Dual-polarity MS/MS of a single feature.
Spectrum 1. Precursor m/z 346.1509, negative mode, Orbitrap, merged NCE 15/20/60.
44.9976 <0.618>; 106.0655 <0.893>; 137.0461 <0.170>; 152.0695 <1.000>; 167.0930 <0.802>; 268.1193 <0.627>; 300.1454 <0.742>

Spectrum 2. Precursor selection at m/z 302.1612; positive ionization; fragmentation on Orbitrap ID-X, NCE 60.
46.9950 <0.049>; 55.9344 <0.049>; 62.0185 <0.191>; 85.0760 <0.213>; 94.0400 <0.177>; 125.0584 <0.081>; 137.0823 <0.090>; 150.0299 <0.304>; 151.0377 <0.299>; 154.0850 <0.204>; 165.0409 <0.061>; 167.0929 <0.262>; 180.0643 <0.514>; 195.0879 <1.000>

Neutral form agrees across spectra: 301.1527 from 346.1509 as [M+HCOO]-, 301.1539 from 302.1612 as [M+H]+.
Question: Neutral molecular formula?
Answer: C15H19N5O2
Question: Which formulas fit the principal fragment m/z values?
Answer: from the [M+H]+ precursor, 195.0879 C8H11N4O2+, 180.0643 C7H8N4O2+, 167.0929 C7H11N4O+, 151.0377 C6H5N3O2+, 150.0299 C6H4N3O2+
Question: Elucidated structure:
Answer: COc1ncc(NC(=O)Nc2cccc(C)c2)c(N(C)C)n1
